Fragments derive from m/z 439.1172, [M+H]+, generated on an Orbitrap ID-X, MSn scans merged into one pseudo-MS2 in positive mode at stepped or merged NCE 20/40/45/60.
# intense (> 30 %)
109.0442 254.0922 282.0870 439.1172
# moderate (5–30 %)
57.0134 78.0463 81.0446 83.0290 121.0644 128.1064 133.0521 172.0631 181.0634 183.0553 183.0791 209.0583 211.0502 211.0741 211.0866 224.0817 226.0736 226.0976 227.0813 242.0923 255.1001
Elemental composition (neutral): C22H19ClN4O4
Structure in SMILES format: COc1ccc(-c2cc3c(=O)n(CC(=O)Nc4cc(Cl)ccc4OC)ccn3n2)cc1
